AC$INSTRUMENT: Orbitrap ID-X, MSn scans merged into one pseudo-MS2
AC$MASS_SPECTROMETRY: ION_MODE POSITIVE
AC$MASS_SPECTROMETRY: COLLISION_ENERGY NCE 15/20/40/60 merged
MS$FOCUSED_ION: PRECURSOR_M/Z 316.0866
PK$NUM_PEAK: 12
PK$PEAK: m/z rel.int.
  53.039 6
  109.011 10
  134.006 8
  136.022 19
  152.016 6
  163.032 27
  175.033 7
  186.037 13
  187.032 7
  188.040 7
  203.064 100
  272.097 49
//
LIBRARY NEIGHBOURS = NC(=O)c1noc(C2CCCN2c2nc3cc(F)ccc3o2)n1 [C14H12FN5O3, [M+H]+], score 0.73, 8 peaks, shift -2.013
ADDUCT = [M+H]+
NEUTRAL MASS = 315.0790
FORMULA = C14H13N5O2S
FRAGMENTS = 272.097 C13H14N5S+, 203.064 C11H11N2S+, 188.040 C10H8N2S+, 186.037 C11H8NS+, 175.033 C9H7N2S+, 163.032 C8H7N2S+, 136.022 C7H6NS+, 134.006 C7H4NS+
GROUPS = carboxylic acid, benzene ring, pyrrolidine, thiazole
SMILES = O=C(O)c1cn(C2CCN(c3nc4ccccc4s3)C2)nn1
